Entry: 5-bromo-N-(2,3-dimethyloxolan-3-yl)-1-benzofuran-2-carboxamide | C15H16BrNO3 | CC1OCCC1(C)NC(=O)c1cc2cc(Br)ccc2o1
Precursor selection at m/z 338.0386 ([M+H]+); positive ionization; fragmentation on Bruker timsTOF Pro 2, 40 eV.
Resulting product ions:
81.0704 63 (C6H9+) / 99.0809 322 (C6H11O+) / 118.0418 218 (C8H6O+) / 166.9492 155 (C7H4Br+) / 196.9598 66 (C8H6BrO+) / 222.9393 1000 (C9H4BrO2+) / 239.9662 354 (C9H7BrNO2+)
